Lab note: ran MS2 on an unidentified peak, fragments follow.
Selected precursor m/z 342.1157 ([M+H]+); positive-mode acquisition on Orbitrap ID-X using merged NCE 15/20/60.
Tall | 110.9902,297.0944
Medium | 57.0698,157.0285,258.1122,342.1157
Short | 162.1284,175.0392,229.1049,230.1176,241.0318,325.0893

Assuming [M+H]+, subtracting the adduct gives 342.1157 - 1.0073 = 341.1084 Da for the neutral.
5 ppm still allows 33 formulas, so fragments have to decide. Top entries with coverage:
C19H19NO3S -0.4 ppm, 100%
C9H17F2N7O3S +0.8 ppm, 100%
C13H20N5O2PS +2.6 ppm, 98%
Tie-break: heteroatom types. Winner C19H19NO3S (-0.4 ppm, RDBE 11); runner-up C9H17F2N7O3S needs more element kinds.
Given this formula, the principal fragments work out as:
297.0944 C18H17O2S+, loss of formamide (or NH3 + CO) (CH3NO)
258.1122 C15H16NO3+, loss of C4H4S
157.0285 C10H5O2+, loss of C9H15NOS
110.9902 C5H3OS+, loss of C14H17NO2
57.0698 C4H9+, loss of C15H11NO3S; butyl cation
Cleaved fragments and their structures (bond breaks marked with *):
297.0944 *C(O)=C(C(=O)c1cccs1)C(*)c1ccc(C(C)(C)C)cc1
258.1122 *C(=O)C1=C(O)C(=O)NC1c1ccc(C(C)(C)C)cc1
110.9902 *C(=O)c1cccs1
57.0698 *C(C)(C)C
Which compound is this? 5-(4-tert-butylphenyl)-3-hydroxy-4-(2-thienylcarbonyl)-1,5-dihydro-2H-pyrrol-2-one, C19H19NO3S, SMILES CC(C)(C)c1ccc(C2NC(=O)C(O)=C2C(=O)c2cccs2)cc1.
